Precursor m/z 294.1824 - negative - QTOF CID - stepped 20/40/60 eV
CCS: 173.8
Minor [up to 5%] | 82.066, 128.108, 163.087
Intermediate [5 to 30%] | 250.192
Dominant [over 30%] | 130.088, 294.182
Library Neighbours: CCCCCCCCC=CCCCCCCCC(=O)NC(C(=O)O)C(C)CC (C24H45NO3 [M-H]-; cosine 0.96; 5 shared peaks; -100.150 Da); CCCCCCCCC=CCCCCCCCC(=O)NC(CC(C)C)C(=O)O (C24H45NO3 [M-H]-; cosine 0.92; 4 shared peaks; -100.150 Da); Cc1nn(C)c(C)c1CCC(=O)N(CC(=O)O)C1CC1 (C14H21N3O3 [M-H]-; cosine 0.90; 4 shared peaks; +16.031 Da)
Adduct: [M-H]-
Candidate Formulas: C15H25N3O3 (+0.3 ppm), C14H30ClNO3 (-5.9 ppm), C15H28ClF2N (+6.2 ppm), C15H25F4N (-8.9 ppm); 14 CHNOPSFCl formulas within 10 ppm
Formula: C15H25N3O3
Fragments: 250.192 C14H24N3O-, 130.088 C6H12NO2-, 128.108 C7H14NO-
Neutral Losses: CO2 (carbon dioxide) to 250.192
Rdbe: 5
Smiles: Cc1nn(C)c(C)c1CCC(=O)NC(CC(C)C)C(=O)O
Name: 4-methyl-2-[3-(1,3,5-trimethyl-1H-pyrazol-4-yl)propanamido]pentanoic acid
